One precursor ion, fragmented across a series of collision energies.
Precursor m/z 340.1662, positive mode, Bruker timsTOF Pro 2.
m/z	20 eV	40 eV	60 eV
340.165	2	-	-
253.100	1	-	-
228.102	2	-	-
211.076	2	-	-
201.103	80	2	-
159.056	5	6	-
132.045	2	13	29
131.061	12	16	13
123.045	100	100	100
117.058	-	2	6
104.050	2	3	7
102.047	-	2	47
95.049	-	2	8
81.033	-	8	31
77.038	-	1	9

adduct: [M+H]+
fragments: 201.103 C12H13N2O+; 132.045 C8H6NO+; 131.061 C8H7N2+; 123.045 C7H7O2+; 81.033 C5H5O+
formula: C19H21N3O3
smiles: CCCc1nc(C(NC(=O)c2cc(C)oc2C)c2ccccc2)no1
